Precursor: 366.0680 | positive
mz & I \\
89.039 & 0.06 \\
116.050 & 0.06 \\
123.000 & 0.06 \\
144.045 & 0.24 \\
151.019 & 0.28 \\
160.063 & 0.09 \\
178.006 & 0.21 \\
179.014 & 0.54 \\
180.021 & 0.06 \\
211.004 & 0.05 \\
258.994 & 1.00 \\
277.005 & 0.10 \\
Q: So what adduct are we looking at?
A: [M+H]+
Q: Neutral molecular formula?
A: C16H16ClN3O3S
Q: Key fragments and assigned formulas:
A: 258.994 C9H8ClN2O3S+; 178.006 C9H5ClNO+; 144.045 C9H6NO+
Q: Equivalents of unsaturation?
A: 10
Q: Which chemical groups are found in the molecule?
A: lactam; aniline nitrogen; sulfonamide; benzene ring; aryl chloride
Q: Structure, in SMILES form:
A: Cc1ccccc1N1C(=O)c2cc(S(N)(=O)=O)c(Cl)cc2NC1C
Q: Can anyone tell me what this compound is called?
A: BIDD:GT0410
Q: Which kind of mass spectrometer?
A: Orbitrap ID-X, MSn scans merged into one pseudo-MS2
Q: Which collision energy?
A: stepped or merged NCE 20/30/40/60
